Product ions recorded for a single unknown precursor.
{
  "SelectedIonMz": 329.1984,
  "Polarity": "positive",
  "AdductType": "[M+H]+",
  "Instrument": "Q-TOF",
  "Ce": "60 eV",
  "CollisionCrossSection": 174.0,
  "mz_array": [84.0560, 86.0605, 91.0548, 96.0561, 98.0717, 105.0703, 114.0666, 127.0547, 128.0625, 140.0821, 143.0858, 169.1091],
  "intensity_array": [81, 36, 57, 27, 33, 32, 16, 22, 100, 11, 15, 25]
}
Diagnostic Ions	91.0548 = benzyl/tropylium
Formula	C18H24N4O2
Smiles	CC(CCC(=O)N1CCOC(c2nncn2C)C1)c1ccccc1
